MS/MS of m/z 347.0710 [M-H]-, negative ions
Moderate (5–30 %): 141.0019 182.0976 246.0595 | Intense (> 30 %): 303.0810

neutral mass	348.0780
candidate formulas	C16H16N2O5S (+0.8 ppm), C11H23Cl2N2O4P (+3.0 ppm), C12H10ClFN10 (+5.8 ppm), C20H8N6O (+6.7 ppm); 113 CHNOPSFCl formulas within 10 ppm
formula	C16H16N2O5S
neutral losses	CO2 (carbon dioxide) to 303.0810
rdbe	10
smiles	CNC(=O)c1ccc(S(=O)(=O)Nc2cccc(CC(=O)O)c2)cc1
name	2-{3-[4-(methylcarbamoyl)benzenesulfonamido]phenyl}acetic acid
instrument	Bruker timsTOF Pro 2
collision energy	20 eV
ccs	170.8
